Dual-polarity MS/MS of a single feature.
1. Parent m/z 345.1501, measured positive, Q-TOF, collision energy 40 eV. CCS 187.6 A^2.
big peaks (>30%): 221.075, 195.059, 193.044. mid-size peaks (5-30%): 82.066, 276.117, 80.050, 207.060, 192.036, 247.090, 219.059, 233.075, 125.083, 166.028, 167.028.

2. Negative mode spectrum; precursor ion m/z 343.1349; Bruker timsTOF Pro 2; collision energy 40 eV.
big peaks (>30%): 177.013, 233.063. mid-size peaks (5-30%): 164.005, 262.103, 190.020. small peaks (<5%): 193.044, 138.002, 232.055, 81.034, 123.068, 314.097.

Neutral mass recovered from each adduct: 344.1428 from 345.1501 as [M+H]+; 344.1422 from 343.1349 as [M-H]-.
Formula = C16H20N6OS
Fragments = from the [M+H]+ precursor, 276.117 C14H18N3OS+; 221.075 C11H13N2OS+; 195.059 C9H11N2OS+; 193.044 C9H9N2OS+; 82.066 C5H8N+
Smiles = CCOc1ccc2nc(N3CCN(Cc4nc[nH]n4)CC3)sc2c1
Name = 6-ethoxy-2-{4-[(1H-1,2,4-triazol-3-yl)methyl]piperazin-1-yl}-1,3-benzothiazole
